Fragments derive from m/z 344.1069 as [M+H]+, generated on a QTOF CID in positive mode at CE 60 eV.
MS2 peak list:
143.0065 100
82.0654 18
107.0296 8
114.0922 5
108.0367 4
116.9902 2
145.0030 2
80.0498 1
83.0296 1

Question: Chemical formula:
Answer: C16H19ClFNO4
Question: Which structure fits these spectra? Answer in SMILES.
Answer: COC(=O)C1CC(OC)CCN1C(=O)Cc1c(F)cccc1Cl
Question: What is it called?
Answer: methyl 1-[2-(2-chloro-6-fluorophenyl)acetyl]-4-methoxypiperidine-2-carboxylate
